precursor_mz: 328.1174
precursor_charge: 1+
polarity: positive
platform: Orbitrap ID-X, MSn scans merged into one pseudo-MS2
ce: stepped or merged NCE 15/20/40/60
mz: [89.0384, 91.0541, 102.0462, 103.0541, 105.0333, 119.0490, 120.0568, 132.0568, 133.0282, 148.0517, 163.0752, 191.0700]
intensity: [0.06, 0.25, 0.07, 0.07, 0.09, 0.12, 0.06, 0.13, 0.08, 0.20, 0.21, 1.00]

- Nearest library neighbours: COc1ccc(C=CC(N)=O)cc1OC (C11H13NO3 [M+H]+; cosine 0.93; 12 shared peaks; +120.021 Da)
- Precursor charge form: [M+H]+
- Candidate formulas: C16H19F2NO2S (-1.0 ppm), C18H17NO5 (-1.7 ppm), C13H26ClNO2S2 (+2.4 ppm), C9H19F2N7S2 (-3.1 ppm); 26 CHNOPSFCl formulas within 5 ppm
- Proposed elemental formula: C18H17NO5
- Chemical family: Phenylpropanoids and polyketides > Cinnamic acids and derivatives > Cinnamic acid amides
- Identify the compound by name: tranilast
- Translate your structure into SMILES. COc1ccc(C=CC(=O)Nc2ccccc2C(=O)O)cc1OC
